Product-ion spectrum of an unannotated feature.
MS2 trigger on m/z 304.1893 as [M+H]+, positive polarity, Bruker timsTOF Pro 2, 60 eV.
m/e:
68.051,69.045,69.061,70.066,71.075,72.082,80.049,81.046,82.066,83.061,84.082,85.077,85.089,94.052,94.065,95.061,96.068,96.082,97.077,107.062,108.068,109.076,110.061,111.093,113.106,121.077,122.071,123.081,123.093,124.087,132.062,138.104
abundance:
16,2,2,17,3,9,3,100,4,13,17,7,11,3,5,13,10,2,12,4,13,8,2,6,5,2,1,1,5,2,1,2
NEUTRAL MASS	303.1808
PRECURSOR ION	C14H22N7O+
FRAGMENTS	84.082 C5H10N+; 81.046 C4H5N2+; 70.066 C4H8N+
DIAGNOSTIC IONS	70.066 = pyrrolinium (proline/pyrrolidine immonium)
FORMULA	C14H21N7O
RDBE	8
GROUPS	amide, tertiary amine, pyrrolidine, pyrazole
SMILES	CN(C)C1CN(C(=O)CCc2cn[nH]c2)CC1n1ccnn1
